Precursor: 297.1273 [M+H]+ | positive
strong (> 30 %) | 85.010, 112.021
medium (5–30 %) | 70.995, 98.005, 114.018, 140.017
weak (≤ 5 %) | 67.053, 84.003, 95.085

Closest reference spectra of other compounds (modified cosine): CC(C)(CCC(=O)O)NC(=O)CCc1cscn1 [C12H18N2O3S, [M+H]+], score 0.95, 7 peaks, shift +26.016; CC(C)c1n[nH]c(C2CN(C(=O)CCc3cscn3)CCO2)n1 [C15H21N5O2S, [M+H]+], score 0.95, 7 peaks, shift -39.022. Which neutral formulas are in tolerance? C14H20N2O3S (+1.9 ppm), C9H15F3N6O2 (-2.8 ppm), C11H18F6O2 (-3.6 ppm), C19H17FO2 (-4.2 ppm); 33 CHNOPSFCl formulas within 10 ppm. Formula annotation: C14H20N2O3S. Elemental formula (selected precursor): C14H21N2O3S+. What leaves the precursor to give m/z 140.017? C8H15NO2. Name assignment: 4-methyl-1-[3-(1,3-thiazol-4-yl)propanamido]cyclohexane-1-carboxylic acid. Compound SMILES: CC1CCC(NC(=O)CCc2cscn2)(C(=O)O)CC1. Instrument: Bruker timsTOF Pro 2. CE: 60 eV. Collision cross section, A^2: 170.8.
